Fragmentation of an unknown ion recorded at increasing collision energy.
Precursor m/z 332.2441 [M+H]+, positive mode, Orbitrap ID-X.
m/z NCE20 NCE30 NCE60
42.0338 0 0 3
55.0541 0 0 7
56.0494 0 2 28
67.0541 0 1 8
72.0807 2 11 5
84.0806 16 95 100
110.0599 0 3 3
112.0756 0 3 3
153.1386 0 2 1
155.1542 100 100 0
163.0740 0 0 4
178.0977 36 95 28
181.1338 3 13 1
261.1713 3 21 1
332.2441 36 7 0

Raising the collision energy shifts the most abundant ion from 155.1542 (C9H19N2+) to 84.0806 (C5H10N+).
1. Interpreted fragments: 261.1713 C14H21N4O+; 181.1338 C10H17N2O+; 178.0977 C9H12N3O+; 155.1542 C9H19N2+; 84.0806 C5H10N+; 72.0807 C4H10N+; 56.0494 C3H6N+
2. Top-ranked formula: C18H29N5O
3. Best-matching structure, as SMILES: n1cc(NC(=O)N2CCCC(N3CCCC3)C2)cnc1C(C)(C)C
